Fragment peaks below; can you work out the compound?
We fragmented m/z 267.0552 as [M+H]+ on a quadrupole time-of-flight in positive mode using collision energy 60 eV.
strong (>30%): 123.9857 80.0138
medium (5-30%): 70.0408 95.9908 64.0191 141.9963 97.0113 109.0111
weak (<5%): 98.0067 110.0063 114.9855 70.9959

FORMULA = C10H10N4O3S
SMILES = O=C(CCn1cncn1)Nc1cc(C(=O)O)cs1
NAME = 5-[3-(1H-1,2,4-triazol-1-yl)propanamido]thiophene-3-carboxylic acid
